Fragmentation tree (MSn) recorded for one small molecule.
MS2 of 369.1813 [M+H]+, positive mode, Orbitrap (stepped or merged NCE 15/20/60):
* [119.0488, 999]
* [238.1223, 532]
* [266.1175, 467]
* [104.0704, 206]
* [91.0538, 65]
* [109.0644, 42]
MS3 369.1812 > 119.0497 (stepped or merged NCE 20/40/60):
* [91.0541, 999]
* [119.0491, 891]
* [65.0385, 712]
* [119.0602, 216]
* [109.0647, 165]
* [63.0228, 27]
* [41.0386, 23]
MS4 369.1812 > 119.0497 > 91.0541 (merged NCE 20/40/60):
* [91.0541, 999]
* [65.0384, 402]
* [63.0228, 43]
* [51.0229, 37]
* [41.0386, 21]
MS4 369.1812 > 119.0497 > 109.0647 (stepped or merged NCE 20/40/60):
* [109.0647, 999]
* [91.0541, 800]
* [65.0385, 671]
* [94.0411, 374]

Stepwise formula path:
C21H25N2O4+ -(C13H18N2O3)-> C8H7O+ -(CO)-> C7H7+
{"formula": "C21H24N2O4", "class": "Organic acids and derivatives > Peptidomimetics > Hybrid peptides", "smiles": "COC(=O)CCNC(=O)C(Cc1ccccc1)NC(=O)c1ccc(C)cc1"}
